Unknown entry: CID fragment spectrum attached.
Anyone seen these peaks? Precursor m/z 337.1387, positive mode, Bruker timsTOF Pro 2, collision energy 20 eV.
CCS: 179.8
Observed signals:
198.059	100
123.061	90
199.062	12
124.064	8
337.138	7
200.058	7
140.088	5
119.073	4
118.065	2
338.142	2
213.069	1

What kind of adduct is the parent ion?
[M+H]+
Which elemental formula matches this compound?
C17H21FN2O2S
Proposed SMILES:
Cc1cc(F)ccc1CNC(C)c1cccc(NS(C)(=O)=O)c1
